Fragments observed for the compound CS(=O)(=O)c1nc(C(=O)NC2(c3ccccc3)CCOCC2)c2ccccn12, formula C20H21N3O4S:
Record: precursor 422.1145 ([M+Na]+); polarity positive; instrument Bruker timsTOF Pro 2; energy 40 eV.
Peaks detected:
intense, above 30% of base peak at m/z 84.082 [C5H10N+]; 117.069 [C9H9+]; 147.074; 262.026 [C9H9N3NaO3S+]; 422.112 [C20H21N3NaO4S+].
moderate, 5-30% at m/z 92.058; 129.100; 143.085 [C11H11+]; 160.051; 236.090.
CCS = 203.3
